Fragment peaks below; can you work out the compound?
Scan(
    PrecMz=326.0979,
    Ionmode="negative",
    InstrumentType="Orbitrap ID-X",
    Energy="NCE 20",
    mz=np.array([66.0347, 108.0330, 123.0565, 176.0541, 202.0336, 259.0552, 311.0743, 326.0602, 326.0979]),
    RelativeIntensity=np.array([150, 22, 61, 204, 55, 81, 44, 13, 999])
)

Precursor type [M-H]-; M(neutral) = 326.0979 + 1.0073 = 327.1052 Da.
Taking C17H17N3O2S from the 27 candidates at 5 ppm (+3.1 ppm error, RDBE 11).
So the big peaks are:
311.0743 C16H13N3O2S-, loss of a methyl radical (CH3)
259.0552 C13H11N2O2S-, loss of C4H5N
202.0336 C11H8NOS-, loss of C6H8N2O
176.0541 C10H10NS-, loss of C7H6N2O2
123.0565 C6H7N2O-, loss of C11H9NOS
66.0347 C4H4N-, loss of C13H12N2O2S
Explained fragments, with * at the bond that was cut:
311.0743 *Oc1ccc(NC(=O)CC(c2ccsc2)n2cccc2)cn1
259.0552 *C(CC(=O)Nc1ccc(OC)nc1)c1ccsc1
202.0336 *C(=O)CC(c1ccsc1)n1cccc1
176.0541 *CC(c1ccsc1)n1cccc1
Structure: C(CC(=O)Nc1ccc(OC)nc1)(c1ccsc1)n1cccc1 (C17H17N3O2S).
No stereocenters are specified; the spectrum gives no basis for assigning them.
